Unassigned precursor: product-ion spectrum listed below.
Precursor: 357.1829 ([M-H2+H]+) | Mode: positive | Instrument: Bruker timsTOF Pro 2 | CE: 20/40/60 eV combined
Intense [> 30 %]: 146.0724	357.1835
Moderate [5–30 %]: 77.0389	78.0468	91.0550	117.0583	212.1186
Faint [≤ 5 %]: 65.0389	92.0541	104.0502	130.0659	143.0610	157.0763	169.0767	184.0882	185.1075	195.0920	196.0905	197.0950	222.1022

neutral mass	358.1906
precursor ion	C21H21N6+
fragments	212.1186 C13H14N3+, 146.0724 C8H8N3+, 91.0550 C7H7+, 78.0468 C6H6+, 77.0389 C6H5+
diagnostic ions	77.0389 = phenyl
formula	C21H22N6
rdbe	14
groups	benzene ring; pyrazole
smiles	CCc1c(NCc2cnnn2-c2ccccc2)cnn1-c1ccccc1C
